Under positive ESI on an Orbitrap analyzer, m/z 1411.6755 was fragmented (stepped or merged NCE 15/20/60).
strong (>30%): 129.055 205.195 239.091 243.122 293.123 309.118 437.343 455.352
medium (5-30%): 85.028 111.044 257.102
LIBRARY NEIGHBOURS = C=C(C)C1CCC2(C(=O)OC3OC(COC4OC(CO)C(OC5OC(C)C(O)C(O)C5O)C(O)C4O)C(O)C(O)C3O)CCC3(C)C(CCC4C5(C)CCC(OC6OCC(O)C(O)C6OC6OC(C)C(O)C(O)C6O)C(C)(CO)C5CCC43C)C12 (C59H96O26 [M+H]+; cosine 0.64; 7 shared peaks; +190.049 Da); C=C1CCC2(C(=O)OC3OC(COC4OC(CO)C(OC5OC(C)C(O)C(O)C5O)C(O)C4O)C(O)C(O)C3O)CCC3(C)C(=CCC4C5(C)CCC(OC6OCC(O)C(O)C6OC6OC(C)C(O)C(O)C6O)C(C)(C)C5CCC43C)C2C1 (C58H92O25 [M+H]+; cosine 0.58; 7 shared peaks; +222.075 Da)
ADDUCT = [M+H]+
FORMULA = C66H106O32
RDBE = 14
CLASS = Prenol lipids / Terpene glycosides
SMILES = C1(OC2OC(C(=O)O)C(O)C(O)C2OC2OC(CO)C(O)C(OC3OC(C)C(O)C(O)C3O)C2O)CCC2(C)C(CCC3(C)C2CC=C2C4CC(C)(C)CCC4(C(=O)OC4OC(CO)C(O)C(O)C4OC4OC(C)C(OC5OC(C)C(O)C(O)C5O)C(O)C4O)CCC23C)C1(C)CO
